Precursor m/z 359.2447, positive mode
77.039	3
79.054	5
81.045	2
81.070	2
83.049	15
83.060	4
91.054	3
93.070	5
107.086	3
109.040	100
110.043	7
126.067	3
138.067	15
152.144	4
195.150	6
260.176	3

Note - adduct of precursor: [M+H]+
Formula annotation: C20H30N4O2
Best-matching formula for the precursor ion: C20H31N4O2+
In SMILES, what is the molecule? CC1CC1C(=O)NCC1CCCC12CCN(C(=O)c1nccn1C)CC2
Name: 2-methyl-N-{[8-(1-methyl-1H-imidazole-2-carbonyl)-8-azaspiro[4.5]decan-1-yl]methyl}cyclopropane-1-carboxamide
Which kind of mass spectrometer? Bruker timsTOF Pro 2
Energy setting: 60 eV
CCS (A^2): 183.4
